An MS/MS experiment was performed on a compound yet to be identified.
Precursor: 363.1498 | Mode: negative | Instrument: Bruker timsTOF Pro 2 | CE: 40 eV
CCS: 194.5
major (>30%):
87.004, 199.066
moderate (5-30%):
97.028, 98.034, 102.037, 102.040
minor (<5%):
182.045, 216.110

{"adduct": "[M+HCOO]-", "precursor_ion": "C17H23N4O3S-", "formula": "C16H22N4OS", "smiles": "n1nc(C(C)C)sc1CNC(=O)NCCc1ccccc1C"}
